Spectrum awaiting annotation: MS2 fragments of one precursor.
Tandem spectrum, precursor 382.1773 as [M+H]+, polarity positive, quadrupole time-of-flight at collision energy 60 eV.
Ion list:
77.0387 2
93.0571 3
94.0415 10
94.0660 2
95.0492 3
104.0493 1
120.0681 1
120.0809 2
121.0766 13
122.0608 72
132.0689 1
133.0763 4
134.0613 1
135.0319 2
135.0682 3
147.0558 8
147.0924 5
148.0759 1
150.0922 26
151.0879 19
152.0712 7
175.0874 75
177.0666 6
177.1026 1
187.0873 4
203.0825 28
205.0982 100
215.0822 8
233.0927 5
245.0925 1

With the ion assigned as [M+H]+, the free molecule has mass 382.1773 - 1.0073 = 381.1700.
Even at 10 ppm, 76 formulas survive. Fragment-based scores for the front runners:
C18H24FN3O5 +0.1 ppm, 100%
C14H23N9O2S +1.3 ppm, 100%
C21H23N3O4 +3.1 ppm, 100%
C17H27F3NO3P +5.1 ppm, 89%
Parsimony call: C21H23N3O4 (+3.1 ppm, RDBE 12) beats C18H24FN3O5, which covers the fragments equally but needs more heteroatom kinds.
Explained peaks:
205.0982 C11H13N2O2+, loss of C10H11NO2
203.0825 C11H11N2O2+, loss of C10H13NO2
175.0874 C10H11N2O+, loss of C11H13NO3
150.0922 C9H12NO+, loss of C12H12N2O3
122.0608 C7H8NO+, loss of C14H16N2O3
Each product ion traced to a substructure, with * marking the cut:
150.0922 *CN(*)c1ccc(OCC)cc1
This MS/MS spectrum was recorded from c1cc(OCC)ccc1N1CC(C(=O)Nc2cnc3c(c2)COCC3)CC1=O, which has the formula C21H23N3O4.
